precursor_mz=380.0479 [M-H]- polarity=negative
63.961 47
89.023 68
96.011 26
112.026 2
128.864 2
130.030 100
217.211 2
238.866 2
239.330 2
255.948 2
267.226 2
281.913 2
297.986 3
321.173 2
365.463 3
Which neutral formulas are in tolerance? C16H16ClN3O4S (+0.5 ppm), C10H17F2NO10S (+2.8 ppm), C13H15F3N3O3PS (+7.3 ppm); 167 CHNOPSFCl formulas within 10 ppm. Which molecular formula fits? C16H16ClN3O4S. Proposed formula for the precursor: C16H15ClN3O4S-. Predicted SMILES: O=C(c1nn(-c2cccc(Cl)c2)cc1O)N1CC(C2CS(=O)(=O)C2)C1. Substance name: 3-{1-[1-(3-chlorophenyl)-4-hydroxy-1H-pyrazole-3-carbonyl]azetidin-3-yl}-1lambda6-thietane-1,1-dione. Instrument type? Bruker timsTOF Pro 2. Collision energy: 60 eV. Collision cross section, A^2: 214.2.
